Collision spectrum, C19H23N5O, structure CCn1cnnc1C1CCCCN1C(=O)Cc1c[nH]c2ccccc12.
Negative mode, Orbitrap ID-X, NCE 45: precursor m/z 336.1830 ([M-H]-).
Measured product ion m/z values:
151.0987 <100> C7H11N4- / 69.0455 <36> / 336.1834 <22> C19H22N5O- / 146.0610 <8> / 156.0453 <5> C10H6NO- / 157.0532 <5> C10H7NO- / 130.0659 <4> C9H8N-.
